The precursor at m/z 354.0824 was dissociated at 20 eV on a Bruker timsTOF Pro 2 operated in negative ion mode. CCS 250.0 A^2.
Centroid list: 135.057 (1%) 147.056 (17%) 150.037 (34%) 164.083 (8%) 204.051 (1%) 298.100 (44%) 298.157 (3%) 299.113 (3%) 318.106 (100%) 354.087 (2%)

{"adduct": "[M+Cl]-", "formula": "C16H15F2N3O2", "groups": "amide, benzene ring, pyridine, aryl fluoride", "smiles": "O=C(Cc1c(F)cccc1F)NCCC(=O)Nc1ccncc1", "name": "3-[2-(2,6-difluorophenyl)acetamido]-N-(pyridin-4-yl)propanamide"}
